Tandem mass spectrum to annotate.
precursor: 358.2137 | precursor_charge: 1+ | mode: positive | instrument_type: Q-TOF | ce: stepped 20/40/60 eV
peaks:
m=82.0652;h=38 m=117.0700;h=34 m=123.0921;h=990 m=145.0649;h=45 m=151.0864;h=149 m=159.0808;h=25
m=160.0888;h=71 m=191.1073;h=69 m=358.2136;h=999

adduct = [M+H]+
formula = C20H27N3O3
smiles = COc1ccc(C2CCCN2C(=O)Cc2c(C)nn(C)c2C)cc1OC
name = 1-[2-(3,4-dimethoxyphenyl)pyrrolidin-1-yl]-2-(1,3,5-trimethyl-1H-pyrazol-4-yl)ethan-1-one
